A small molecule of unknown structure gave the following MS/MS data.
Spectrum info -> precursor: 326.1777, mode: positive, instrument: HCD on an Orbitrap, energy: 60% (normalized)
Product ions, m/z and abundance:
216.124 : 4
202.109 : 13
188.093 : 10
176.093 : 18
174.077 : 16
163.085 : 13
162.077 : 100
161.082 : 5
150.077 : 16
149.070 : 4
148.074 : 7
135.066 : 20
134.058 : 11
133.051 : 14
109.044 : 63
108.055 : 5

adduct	[M+H]+
precursor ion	C18H21FN5+
formula	C18H20FN5
rdbe	11
smiles	Cn1cnc2c(N3CCC(Cc4ccc(F)cc4)CC3)ncnc21
